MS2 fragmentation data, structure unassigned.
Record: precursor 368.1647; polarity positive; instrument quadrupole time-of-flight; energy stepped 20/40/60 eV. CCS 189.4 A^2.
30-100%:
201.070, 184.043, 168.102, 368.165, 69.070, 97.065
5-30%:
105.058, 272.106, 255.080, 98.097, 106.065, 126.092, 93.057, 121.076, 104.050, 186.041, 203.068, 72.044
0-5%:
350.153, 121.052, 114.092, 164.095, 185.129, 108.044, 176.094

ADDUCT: [M+H]+
FORMULA: C17H25N3O4S
SMILES: CS(=O)(=O)Nc1ccccc1CNC(=O)CCNC(=O)C1CCCC1
